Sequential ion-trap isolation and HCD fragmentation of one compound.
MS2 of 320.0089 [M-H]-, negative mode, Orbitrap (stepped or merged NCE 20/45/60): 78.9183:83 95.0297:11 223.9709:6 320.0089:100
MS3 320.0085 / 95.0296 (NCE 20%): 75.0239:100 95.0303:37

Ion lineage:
C15H12BrFNO-, minus C9H8BrNO gives C6H4F-
Proposed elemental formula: C15H13BrFNO
2D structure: c1cc(C(=O)NC(C)c2ccc(Br)cc2)ccc1F
